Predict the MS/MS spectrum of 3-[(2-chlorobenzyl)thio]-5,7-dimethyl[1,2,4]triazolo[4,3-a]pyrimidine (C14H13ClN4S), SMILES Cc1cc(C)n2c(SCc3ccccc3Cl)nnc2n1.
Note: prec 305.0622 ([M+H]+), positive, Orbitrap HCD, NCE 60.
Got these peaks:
44.9794	29
89.0386	4
125.0153	100
134.0713	9
156.9875	6
180.0466	9
